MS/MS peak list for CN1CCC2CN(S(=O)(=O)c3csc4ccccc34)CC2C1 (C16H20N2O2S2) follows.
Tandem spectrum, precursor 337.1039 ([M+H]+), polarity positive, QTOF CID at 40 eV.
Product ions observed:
mz | Abund | annotation
--- | --- | ---
96.081 | 12 | C6H10N+
108.081 | 14 | C7H10N+
110.097 | 100 | C7H12N+
133.011 | 13 | C8H5S+
139.123 | 12 | C8H15N2+
149.006 | 17 | 
196.973 | 22 | C8H5O2S2+
337.104 | 45 | C16H21N2O2S2+
CCS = 173.4
